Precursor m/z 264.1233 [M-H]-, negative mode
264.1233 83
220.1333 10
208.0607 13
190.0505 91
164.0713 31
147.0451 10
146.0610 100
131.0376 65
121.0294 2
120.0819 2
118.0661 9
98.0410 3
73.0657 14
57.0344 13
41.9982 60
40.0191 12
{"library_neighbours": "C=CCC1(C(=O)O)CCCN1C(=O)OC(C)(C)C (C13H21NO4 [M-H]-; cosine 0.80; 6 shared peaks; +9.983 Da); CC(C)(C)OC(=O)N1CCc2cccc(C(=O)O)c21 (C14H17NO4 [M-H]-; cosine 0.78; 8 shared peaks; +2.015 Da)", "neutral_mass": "265.1314", "candidate_formulas": "C9H20ClN5O2 (+0.1 ppm), C8H20N5O3P (+0.8 ppm), C15H20FNS (+2.0 ppm), C7H16FN7O3 (+2.7 ppm), C14H19NO4 (-3.1 ppm); 6 CHNOPSFCl formulas within 5 ppm", "formula": "C14H19NO4", "diagnostic_ions": "41.9982 = cyanate", "smiles": "CC(NC(=O)OC(C)(C)C)c1cccc(C(=O)O)c1", "name": "(S)-3-(1-TERT-BUTOXYCARBONYLAMINO-ETHYL)-BENZOIC ACID", "instrument": "Orbitrap ID-X, MSn scans merged into one pseudo-MS2", "collision_energy": "merged NCE 20/30/40/60"}
